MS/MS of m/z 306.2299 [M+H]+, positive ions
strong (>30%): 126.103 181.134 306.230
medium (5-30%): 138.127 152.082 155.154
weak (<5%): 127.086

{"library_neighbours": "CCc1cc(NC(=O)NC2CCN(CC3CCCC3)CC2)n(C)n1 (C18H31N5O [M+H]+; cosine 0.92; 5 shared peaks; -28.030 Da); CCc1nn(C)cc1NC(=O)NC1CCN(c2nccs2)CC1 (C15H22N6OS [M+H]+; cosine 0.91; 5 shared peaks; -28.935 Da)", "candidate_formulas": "C13H28FN5O2 (-0.3 ppm), C16H27N5O (+3.5 ppm), C16H35NS2 (+5.0 ppm), C15H31NO5 (+7.9 ppm); 7 CHNOPSFCl formulas within 10 ppm", "formula": "C16H27N5O", "precursor_ion": "C16H28N5O+", "smiles": "CCc1cc(NC(=O)NC2CCN(CC3CC3)CC2)n(C)n1", "instrument": "Bruker timsTOF Pro 2", "collision_energy": "20 eV", "ccs": "181.1"}
